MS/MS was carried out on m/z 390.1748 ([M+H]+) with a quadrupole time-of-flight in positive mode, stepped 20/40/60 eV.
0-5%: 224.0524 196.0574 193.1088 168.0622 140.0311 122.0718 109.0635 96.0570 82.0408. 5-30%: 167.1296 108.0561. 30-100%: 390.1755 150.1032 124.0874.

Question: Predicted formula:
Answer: C19H21F2N5O2
Question: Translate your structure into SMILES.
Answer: CC(NC(=O)C1CCN(c2ccc(F)c(F)c2)C1=O)c1nnc2n1CCCC2
